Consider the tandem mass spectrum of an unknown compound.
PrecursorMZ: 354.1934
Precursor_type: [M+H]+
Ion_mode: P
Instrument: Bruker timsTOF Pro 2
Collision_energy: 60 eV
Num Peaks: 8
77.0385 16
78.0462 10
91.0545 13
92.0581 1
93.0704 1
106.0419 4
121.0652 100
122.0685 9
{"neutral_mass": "353.1852", "precursor_ion": "C19H24N5O2+", "fragments": "121.0652 C8H9O+; 91.0545 C7H7+; 77.0385 C6H5+", "diagnostic_ions": "121.0652 = methoxybenzyl; 91.0545 = benzyl/tropylium; 77.0385 = phenyl", "formula": "C19H23N5O2", "rdbe": "11", "groups": "methoxy, nitrile, urea, benzene ring, piperidine, pyrazole", "smiles": "COc1ccc(Cn2ccc(NC(=O)N3CCC(C)(C#N)CC3)n2)cc1"}
